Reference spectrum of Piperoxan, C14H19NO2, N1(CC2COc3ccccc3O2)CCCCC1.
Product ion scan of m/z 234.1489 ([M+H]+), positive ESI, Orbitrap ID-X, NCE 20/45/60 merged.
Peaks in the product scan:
{55.0541;22 [C4H7+] 56.0494;35 [C3H6N+] 70.0649;40 [C4H8N+] 84.0806;895 [C5H10N+] 85.0884;35 [C5H11N+] 91.0540;39 [C7H7+] 95.0489;30 [C6H7O+] 96.0806;23 [C6H10N+] 98.0962;338 [C6H12N+] 109.0283;38 [C6H5O2+] 110.0962;99 [C7H12N+] 121.0283;50 [C7H5O2+] 124.1119;113 [C8H14N+] 126.1275;900 [C8H16N+] 149.0597;40 [C9H9O2+] 234.1492;1000 [C14H20NO2+]}
